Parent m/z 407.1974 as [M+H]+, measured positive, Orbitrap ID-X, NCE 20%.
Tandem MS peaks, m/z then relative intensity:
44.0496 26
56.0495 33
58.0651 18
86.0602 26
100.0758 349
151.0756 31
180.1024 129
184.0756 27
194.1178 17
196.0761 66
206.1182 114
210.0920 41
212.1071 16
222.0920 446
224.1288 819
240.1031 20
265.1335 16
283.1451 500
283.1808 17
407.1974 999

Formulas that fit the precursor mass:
C24H26N2O4 (+2.1 ppm), C14H33ClFN4O4P (-2.6 ppm), C10H29ClFN10O2P (+4.0 ppm), C20H30F3O3P (+4.1 ppm), C19H32FO6P (-4.8 ppm); 54 CHNOPSFCl formulas within 5 ppm
Composition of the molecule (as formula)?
C24H26N2O4
Compound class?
Organoheterocyclic compounds > Indoles and derivatives > Carbazoles
What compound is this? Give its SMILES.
COc1ccccc1OCCNCC(O)COc1cccc2[nH]c3ccccc3c12
Putative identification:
carvedilol
